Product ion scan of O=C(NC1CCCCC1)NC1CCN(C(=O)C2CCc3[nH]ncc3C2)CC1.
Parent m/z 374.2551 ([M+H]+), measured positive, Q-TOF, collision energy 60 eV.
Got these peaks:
strong (>30%): 121.077
medium (5-30%): 84.081 94.066 149.072
weak (<5%): 77.039 81.045 127.087
CCS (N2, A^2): 196.9
